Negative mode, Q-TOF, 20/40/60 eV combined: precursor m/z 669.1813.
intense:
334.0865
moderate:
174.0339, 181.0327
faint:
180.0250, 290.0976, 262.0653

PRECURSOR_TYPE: [2M-H]-
Molecular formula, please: C15H17N3O4S
2D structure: CCn1cc(NS(=O)(=O)c2cc(C(=O)O)cc3c2CCC3)cn1
